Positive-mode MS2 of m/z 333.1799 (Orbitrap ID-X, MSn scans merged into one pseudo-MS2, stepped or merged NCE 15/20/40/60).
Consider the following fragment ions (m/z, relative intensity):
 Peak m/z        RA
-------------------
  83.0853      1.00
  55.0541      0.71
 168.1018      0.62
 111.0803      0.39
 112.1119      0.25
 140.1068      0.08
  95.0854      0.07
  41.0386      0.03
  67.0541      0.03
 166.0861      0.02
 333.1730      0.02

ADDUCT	[M+H]+
CANDIDATE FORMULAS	C13H24F4N2O3 (+1.0 ppm), C16H26F2N2OS (-2.3 ppm), C17H27F2O2P (+2.9 ppm), C18H24N2O4 (-3.0 ppm), C18H30ClFS (-4.4 ppm); 17 CHNOPSFCl formulas within 5 ppm
FORMULA	C18H24N2O4
FRAGMENTS	168.1018 C9H14NO2+; 83.0853 C6H11+; 55.0541 C4H7+
SMILES	c1c(C(=O)OC)ccc(NC(=O)CNC(=O)C2CCCCC2)c1C
